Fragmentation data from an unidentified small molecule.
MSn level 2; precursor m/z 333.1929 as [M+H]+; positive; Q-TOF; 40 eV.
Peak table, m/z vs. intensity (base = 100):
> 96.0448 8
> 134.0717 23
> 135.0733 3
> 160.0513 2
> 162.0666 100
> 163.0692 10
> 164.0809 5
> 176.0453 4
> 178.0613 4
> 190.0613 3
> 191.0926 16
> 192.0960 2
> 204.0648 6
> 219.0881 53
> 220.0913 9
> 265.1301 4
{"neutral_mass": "332.1848", "formula": "C17H24N4O3", "groups": "ester; tertiary amine; pyrazole; pyrimidine", "smiles": "CCOC(=O)c1c(C)nn2c(=O)cc(CN(C)C(C)C3CC3)[nH]c12"}
